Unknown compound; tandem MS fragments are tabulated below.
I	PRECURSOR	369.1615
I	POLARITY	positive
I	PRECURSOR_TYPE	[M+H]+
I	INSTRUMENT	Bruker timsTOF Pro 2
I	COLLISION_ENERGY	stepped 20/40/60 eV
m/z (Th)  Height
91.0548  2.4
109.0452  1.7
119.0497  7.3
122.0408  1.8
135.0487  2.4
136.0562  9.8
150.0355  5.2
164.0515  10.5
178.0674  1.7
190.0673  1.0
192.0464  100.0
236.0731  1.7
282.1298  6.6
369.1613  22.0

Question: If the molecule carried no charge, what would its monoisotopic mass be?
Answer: 368.1536
Question: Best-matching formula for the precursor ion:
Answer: C21H22FN2O3+
Question: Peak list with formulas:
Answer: 282.1298 C18H17FNO+; 192.0464 C10H7FNO2+; 164.0515 C9H7FNO+; 150.0355 C8H5FNO+; 136.0562 C8H7FN+
Question: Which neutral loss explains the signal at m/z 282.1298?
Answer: C3H5NO2
Question: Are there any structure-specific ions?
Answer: 91.0548 = benzyl/tropylium
Question: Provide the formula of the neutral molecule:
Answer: C21H21FN2O3
Question: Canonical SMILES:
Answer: Cc1ccccc1C1CN(C(=O)c2cc3c(cc2F)NC(=O)CC3)CCO1
